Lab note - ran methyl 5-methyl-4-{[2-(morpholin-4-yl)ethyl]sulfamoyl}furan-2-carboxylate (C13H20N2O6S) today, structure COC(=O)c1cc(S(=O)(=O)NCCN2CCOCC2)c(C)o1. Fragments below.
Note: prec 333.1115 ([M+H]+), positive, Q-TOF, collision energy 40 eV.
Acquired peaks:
70.0657:16[C4H8N+] 83.0496:12[C5H7O+] 84.0814:13[C5H10N+] 86.0968:4[C5H12N+] 88.0763:7[C4H10NO+] 100.0759:38[C5H10NO+] 114.0916:100[C6H12NO+] 139.0394:4[C7H7O3+] 155.0343:41 203.0013:77[C7H7O5S+] 246.0439:8[C9H12NO5S+] 333.1125:4[C13H21N2O6S+]
CCS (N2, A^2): 177.7
